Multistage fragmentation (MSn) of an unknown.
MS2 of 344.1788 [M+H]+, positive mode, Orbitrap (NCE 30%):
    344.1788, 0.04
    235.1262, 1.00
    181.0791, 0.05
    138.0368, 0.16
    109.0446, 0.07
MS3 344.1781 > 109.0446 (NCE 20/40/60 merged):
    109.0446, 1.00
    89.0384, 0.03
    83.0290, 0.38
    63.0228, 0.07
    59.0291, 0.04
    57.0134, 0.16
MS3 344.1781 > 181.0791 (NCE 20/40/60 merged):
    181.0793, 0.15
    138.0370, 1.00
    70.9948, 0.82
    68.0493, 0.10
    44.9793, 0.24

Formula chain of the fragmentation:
C19H26N3OS+ -(C10H13NO)-> C9H13N2S+
Formula: C19H25N3OS
Smiles: s1cc(CN2CCCC(COc3cccc(C)n3)C2)nc1C1CC1
